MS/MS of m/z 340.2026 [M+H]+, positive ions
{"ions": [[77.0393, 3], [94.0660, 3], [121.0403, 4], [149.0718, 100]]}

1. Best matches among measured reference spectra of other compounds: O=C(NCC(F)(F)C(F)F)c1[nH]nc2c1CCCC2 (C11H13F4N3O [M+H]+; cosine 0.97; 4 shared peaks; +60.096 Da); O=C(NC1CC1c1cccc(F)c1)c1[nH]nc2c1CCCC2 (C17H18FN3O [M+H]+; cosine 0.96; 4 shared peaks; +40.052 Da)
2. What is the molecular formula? C20H25N3O2
3. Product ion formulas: 149.0718 C8H9N2O+, 121.0403 C6H5N2O+, 77.0393 C6H5+
4. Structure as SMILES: CC1(C)COC(c2ccccc2)CN1C(=O)c1[nH]nc2c1CCCC2
5. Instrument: Bruker timsTOF Pro 2
6. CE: 60 eV
7. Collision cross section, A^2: 185.4
